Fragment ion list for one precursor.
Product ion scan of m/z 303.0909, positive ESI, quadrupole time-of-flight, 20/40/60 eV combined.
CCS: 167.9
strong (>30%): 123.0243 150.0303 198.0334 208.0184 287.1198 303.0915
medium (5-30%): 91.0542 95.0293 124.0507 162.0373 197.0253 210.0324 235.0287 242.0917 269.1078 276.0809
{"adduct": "[M+H-NH3]+", "formula": "C14H17N5O2S", "smiles": "Cn1cc(C(N)=O)c(NC(=O)c2scnc2C2CCCC2)n1"}
